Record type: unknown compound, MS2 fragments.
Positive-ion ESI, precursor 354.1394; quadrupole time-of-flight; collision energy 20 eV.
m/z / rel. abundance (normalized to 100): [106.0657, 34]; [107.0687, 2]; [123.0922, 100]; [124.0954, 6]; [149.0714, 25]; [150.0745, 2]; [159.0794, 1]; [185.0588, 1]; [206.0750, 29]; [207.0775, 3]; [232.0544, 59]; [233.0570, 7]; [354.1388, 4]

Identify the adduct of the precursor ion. [M+H]+. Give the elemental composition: C18H19N5OS. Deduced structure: CC(NC(=O)Nc1c(SC)cnn1-c1ccccc1)c1ccccn1. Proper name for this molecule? 3-[4-(methylsulfanyl)-1-phenyl-1H-pyrazol-5-yl]-1-[1-(pyridin-2-yl)ethyl]urea.
